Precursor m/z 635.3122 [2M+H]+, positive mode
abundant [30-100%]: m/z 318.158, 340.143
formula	C17H20FN3O2
rdbe	9
instrument	Bruker timsTOF Pro 2
collision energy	20/40/60 eV combined
ccs	253.3
